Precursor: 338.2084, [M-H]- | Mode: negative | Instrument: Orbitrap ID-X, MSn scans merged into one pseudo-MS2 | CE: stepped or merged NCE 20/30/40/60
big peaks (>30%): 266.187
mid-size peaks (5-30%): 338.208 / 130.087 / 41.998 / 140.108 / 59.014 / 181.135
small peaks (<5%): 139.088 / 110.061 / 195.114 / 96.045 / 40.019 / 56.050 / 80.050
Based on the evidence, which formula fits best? C17H29N3O4
Are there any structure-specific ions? 59.014 = acetate or sugar cross-ring ion; 41.998 = cyanate
Tentative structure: CC(C)N(CCC(=O)O)C(=O)C1CCCN(C(=O)N2CCCC2)C1
